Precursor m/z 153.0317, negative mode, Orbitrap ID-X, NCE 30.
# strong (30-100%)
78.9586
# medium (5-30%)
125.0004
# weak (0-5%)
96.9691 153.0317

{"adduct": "[M-H]-", "neutral_mass": "154.0395", "formula": "C4H11O4P", "fragments": "125.0004 C2H6O4P-; 78.9586 O3P-", "diagnostic_ions": "78.9586 = metaphosphate", "class": "Organic phosphoric acids and derivatives / Phosphate esters", "name": "diethyl hydrogen phosphate", "smiles": "CCOP(=O)(O)OCC"}
